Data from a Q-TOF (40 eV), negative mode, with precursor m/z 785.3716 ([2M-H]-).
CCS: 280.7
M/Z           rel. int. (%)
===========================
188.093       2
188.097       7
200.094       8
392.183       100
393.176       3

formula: C20H23N7O2
fragments: 200.094 C10H10N5-
smiles: CN(C)C(=O)c1ccc(C(=O)N2Cc3c[nH]nc3C(c3nnc(CC)[nH]3)C2)cc1
name: 4-[7-(5-ethyl-4H-1,2,4-triazol-3-yl)-2H,4H,5H,6H,7H-pyrazolo[4,3-c]pyridine-5-carbonyl]-N,N-dimethylbenzamide
